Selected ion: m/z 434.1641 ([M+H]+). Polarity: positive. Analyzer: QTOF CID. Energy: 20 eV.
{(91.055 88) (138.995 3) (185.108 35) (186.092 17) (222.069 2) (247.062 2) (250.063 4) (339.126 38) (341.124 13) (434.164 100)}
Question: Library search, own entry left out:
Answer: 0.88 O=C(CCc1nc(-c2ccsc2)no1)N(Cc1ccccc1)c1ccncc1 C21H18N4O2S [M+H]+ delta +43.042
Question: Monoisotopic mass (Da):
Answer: 433.1557
Question: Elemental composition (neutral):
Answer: C25H24ClN3O2
Question: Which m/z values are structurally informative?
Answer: 91.055 = benzyl/tropylium
Question: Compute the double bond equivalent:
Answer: 15
Question: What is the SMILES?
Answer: c1ccccc1CN(C(=O)C1CCN(C(=O)c2ccc(Cl)cc2)CC1)c1ccncc1
